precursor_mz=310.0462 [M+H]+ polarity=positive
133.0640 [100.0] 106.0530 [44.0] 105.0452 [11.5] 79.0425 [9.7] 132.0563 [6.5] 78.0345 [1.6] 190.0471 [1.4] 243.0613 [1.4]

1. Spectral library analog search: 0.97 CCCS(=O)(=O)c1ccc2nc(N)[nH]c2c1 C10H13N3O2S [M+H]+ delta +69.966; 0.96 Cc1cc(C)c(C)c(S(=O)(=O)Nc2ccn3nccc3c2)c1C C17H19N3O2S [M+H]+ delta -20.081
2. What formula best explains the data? C13H9F2N3O2S
3. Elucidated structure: O=S(=O)(Nc1cccc2[nH]cnc12)c1cc(F)cc(F)c1
4. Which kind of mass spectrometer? Bruker timsTOF Pro 2
5. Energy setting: 60 eV
6. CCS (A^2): 164.6
